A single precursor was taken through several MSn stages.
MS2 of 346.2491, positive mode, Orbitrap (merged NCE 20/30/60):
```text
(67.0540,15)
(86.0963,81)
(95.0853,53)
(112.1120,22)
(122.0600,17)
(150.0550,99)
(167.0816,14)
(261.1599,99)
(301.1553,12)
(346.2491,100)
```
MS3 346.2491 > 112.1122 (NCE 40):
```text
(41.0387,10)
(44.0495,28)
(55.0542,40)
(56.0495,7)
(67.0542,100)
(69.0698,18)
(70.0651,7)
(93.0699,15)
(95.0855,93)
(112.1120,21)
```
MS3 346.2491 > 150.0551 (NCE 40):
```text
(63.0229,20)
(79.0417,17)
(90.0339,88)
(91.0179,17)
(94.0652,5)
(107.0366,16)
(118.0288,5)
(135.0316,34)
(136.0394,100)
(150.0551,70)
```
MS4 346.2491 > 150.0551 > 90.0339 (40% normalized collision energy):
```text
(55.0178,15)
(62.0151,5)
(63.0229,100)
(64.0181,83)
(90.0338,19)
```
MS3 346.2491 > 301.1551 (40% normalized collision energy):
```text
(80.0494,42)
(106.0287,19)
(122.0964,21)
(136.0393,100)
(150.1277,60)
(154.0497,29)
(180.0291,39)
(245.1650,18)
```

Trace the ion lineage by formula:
C20H32N3O2+ -(C13H18N2O2)-> C7H14N+
C20H32N3O2+ -(C12H24N2)-> C8H8NO2+ -(C2H4O2)-> C6H4N+
C20H32N3O2+ -(H13O2)-> C20H19N3+
Adduct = [M+H]+
Formula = C20H31N3O2
Smiles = COc1ccc(CC(=O)NCC2(N3CCCCC3)CCCCC2)nc1
